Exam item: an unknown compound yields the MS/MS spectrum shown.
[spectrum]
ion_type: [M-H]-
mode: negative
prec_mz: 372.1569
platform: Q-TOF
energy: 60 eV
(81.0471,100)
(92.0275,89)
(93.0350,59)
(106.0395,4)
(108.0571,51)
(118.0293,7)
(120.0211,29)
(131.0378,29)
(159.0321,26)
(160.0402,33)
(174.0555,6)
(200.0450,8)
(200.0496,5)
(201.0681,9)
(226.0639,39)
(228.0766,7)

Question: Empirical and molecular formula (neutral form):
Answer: C19H23N3O5
Question: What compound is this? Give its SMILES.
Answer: CC(C)(C(=O)O)n1cc(NC(=O)c2ccc(OC3CCOCC3)cc2)cn1
Question: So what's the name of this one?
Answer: 2-methyl-2-{4-[4-(oxan-4-yloxy)benzamido]-1H-pyrazol-1-yl}propanoic acid
